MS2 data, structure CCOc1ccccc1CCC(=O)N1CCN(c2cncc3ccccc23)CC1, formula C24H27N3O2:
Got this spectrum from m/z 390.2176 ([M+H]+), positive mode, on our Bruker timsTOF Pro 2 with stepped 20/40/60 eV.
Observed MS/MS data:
ProductMz;abundance [%]
390.219;100
214.135;74
135.081;24
171.092;24
149.060;21
157.077;15
107.050;14
91.055;14
121.065;8
169.077;5
107.086;4
83.061;3
132.081;3
212.118;3
144.077;3
130.065;3
CCS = 186.6
